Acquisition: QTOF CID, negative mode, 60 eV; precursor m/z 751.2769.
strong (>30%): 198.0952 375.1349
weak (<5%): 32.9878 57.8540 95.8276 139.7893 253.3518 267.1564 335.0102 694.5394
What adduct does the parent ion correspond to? [2M-H]-
What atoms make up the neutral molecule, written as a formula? C22H20N2O4
Structural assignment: O=C(O)C1CCN(C(=O)c2ccccc2-c2ncc(-c3ccccc3)o2)CC1
